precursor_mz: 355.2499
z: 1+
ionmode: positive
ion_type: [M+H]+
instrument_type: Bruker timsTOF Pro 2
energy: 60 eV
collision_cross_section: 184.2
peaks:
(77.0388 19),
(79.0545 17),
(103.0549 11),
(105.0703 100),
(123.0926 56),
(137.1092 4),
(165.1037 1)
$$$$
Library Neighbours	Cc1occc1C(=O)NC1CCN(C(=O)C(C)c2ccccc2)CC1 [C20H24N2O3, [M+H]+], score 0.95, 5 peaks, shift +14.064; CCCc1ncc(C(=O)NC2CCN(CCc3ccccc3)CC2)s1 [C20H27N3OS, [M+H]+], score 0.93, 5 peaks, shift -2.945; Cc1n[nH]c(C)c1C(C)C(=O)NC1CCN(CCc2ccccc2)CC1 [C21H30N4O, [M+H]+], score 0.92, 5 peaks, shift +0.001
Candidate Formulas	C21H30N4O (+1.9 ppm), C11H31FN10S (-3.3 ppm), C16H36FN2O3P (-6.0 ppm), C21H35FOS (+9.5 ppm); 23 CHNOPSFCl formulas within 10 ppm
Formula	C21H30N4O
Precursor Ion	C21H31N4O+
Fragments	123.0926 C7H11N2+; 105.0703 C8H9+; 103.0549 C8H7+; 79.0545 C6H7+; 77.0388 C6H5+
Diagnostic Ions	77.0388 = phenyl
Smiles	Cc1ccccc1CN1CCN(C(=O)CCc2c(C)nn(C)c2C)CC1
Name	1-{4-[(2-methylphenyl)methyl]piperazin-1-yl}-3-(1,3,5-trimethyl-1H-pyrazol-4-yl)propan-1-one
